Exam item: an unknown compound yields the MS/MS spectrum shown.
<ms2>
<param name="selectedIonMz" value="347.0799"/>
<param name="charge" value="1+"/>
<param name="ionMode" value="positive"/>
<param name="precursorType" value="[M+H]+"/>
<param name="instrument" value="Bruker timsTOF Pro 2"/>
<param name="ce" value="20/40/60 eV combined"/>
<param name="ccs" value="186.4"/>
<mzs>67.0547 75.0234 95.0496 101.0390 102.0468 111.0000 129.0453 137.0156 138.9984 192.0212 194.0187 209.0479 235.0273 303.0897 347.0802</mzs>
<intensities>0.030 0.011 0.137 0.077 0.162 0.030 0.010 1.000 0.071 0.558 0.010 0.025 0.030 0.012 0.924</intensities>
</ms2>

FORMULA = C17H15ClN2O4
SMILES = O=C1OC2(CCCC2)C(=O)N1Cc1ncc(-c2cccc(Cl)c2)o1
